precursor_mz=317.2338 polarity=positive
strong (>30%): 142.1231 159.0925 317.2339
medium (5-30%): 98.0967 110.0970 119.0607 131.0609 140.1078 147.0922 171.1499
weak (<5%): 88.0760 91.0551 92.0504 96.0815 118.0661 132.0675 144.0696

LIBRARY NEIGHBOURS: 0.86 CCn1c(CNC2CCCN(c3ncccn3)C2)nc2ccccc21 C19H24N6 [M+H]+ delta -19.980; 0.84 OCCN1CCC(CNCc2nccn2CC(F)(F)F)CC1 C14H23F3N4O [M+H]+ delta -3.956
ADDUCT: [M+H]+
FORMULA: C18H28N4O
FRAGMENTS: 159.0925 C10H11N2+; 147.0922 C9H11N2+; 142.1231 C8H16NO+
GROUPS: alcohol, secondary amine, tertiary amine, benzene ring, piperidine, imidazole
SMILES: CCn1c(CNCC2CCN(CCO)CC2)nc2ccccc21
INSTRUMENT: Bruker timsTOF Pro 2
COLLISION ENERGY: stepped 20/40/60 eV
CCS: 174.2
